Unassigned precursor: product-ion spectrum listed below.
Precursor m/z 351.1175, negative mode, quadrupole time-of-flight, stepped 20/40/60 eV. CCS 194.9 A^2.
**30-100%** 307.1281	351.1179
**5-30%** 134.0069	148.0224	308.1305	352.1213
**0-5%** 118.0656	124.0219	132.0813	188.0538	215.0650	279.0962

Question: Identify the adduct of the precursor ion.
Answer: [M-H]-
Question: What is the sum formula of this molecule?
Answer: C20H20N2O2S
Question: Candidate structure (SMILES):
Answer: C(c1ccccc1C(=O)O)N1CCC(c2nc3ccccc3s2)CC1
Question: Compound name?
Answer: 2-{[4-(1,3-benzothiazol-2-yl)piperidin-1-yl]methyl}benzoic acid
